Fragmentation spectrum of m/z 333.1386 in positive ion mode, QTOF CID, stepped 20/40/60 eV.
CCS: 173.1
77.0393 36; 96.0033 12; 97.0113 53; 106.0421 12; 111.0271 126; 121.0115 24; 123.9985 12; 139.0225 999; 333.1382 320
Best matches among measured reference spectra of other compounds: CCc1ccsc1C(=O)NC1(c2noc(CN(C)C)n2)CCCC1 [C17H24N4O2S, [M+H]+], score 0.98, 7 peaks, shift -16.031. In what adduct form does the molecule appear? [M+H]+. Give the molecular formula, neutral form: C16H20N4O2S. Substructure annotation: amide; methoxy; piperazine; thiophene; pyrimidine. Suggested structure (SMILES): CCc1ccsc1C(=O)N1CCN(c2nccc(OC)n2)CC1. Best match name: 2-[4-(3-ethylthiophene-2-carbonyl)piperazin-1-yl]-4-methoxypyrimidine.
